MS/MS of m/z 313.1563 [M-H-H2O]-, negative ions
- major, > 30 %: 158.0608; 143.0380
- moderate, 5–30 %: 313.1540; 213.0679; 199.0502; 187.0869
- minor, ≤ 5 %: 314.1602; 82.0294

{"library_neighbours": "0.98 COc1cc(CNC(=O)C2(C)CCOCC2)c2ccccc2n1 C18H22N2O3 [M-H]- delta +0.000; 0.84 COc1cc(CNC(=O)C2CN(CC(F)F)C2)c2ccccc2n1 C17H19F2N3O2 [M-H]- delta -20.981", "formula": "C18H24N2O4", "fragments": "213.0679 C12H9N2O2-; 187.0869 C11H11N2O-; 158.0608 C10H8NO-; 143.0380 C9H5NO-", "smiles": "c1(O)cccc(CC(=O)N2CCC(C(=O)N3CCOCC3)CC2)c1", "name": "2-(3-hydroxyphenyl)-1-[4-(morpholine-4-carbonyl)piperidin-1-yl]ethan-1-one", "instrument": "Bruker timsTOF Pro 2", "collision_energy": "40 eV", "ccs": "179.8"}
